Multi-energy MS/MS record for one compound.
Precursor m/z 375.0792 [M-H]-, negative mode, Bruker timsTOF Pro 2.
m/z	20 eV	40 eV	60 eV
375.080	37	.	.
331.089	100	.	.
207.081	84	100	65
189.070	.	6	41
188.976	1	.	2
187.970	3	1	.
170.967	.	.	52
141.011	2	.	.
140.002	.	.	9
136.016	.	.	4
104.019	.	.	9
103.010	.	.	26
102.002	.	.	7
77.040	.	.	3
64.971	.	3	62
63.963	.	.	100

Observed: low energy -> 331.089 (C14H20ClN2O3S-) base peak; high energy -> 63.963 (O2S-) base peak.
FRAGMENTS	331.089 C14H20ClN2O3S-; 207.081 C7H15N2O3S-; 189.070 C7H13N2O2S-; 170.967 C7H4ClOS-; 103.010 C3H5NOS-; 64.971 HO2S-; 63.963 O2S-
FORMULA	C15H21ClN2O5S
SMILES	Cc1c(C(=O)O)cc(Cl)cc1S(=O)(=O)NC(C)CN1CCOCC1
